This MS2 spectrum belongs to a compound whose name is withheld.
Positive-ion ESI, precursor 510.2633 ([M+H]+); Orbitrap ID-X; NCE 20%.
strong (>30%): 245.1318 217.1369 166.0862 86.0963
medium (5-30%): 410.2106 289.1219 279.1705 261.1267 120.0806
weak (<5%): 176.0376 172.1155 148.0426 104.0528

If [M+H]+ is correct, the neutral compound is 510.2633 - 1.0073 = 509.2560 Da.
Neutral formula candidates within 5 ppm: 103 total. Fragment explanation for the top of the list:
C21H35F4N7OS +0.1 ppm, 80%
C25H39N3O6S +0.1 ppm, 100%
C23H41F2N3O3S2 +0.6 ppm, 92%
C18H39N9O4S2 -1.2 ppm, 100%
C20H40ClN7O4S +1.8 ppm, 98%
Tie-break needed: C25H39N3O6S = C18H39N9O4S2 on fragment coverage. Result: C25H39N3O6S (+0.1 ppm, RDBE 8).
Can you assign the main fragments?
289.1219 C12H21N2O4S+, loss of C13H19NO2
279.1705 C15H23N2O3+, loss of C10H17NO3S
261.1267 C11H21N2O3S+, loss of C14H19NO3
245.1318 C11H21N2O2S+, loss of C14H19NO4
217.1369 C10H21N2OS+, loss of C15H19NO5
166.0862 C9H12NO2+, loss of C16H28N2O4S
86.0963 C5H12N+, loss of C20H28N2O6S; leucine/isoleucine immonium
Each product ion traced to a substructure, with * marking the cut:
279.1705 *NC(CC(C)C)C(=O)NC(Cc1ccccc1)C(=O)O
217.1369 *NC(CCSC)C(=O)NC(*)CC(C)C
166.0862 *NC(Cc1ccccc1)C(=O)O
86.0963 *NC(*)CC(C)C
Pretty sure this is Boc-Met-Leu-Phe-OH, C25H39N3O6S, SMILES CSCCC(NC(=O)OC(C)(C)C)C(=O)NC(CC(C)C)C(=O)NC(Cc1ccccc1)C(=O)O.
